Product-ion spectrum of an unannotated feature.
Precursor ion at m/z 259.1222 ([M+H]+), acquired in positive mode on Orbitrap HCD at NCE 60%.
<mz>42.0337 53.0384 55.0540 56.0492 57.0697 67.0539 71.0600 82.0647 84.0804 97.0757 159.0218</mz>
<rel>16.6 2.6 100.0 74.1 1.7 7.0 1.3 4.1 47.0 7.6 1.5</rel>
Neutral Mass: 258.1150
Precursor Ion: C10H19N4O2S+
Fragments: 84.0804 C5H10N+; 56.0492 C3H6N+; 55.0540 C4H7+
Diagnostic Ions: 84.0804 = tetrahydropyridinium (piperidine type)
Formula: C10H18N4O2S
Rdbe: 4
Groups: secondary amine; sulfonamide; piperidine; pyrazole
Smiles: Cc1c(S(=O)(=O)NC2CCNCC2)cnn1C
